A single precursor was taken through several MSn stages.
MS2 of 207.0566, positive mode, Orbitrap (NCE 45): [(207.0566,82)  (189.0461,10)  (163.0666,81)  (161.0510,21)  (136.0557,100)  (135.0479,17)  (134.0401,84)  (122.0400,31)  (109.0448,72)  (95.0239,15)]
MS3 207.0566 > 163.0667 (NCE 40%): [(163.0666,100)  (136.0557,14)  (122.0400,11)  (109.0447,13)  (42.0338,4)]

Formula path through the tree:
C10H8FN2O2+ -(CO2)-> C9H8FN2+
{"adduct": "[M+H]+", "formula": "C10H7FN2O2", "smiles": "O=C(O)c1cncn1-c1ccc(F)cc1"}
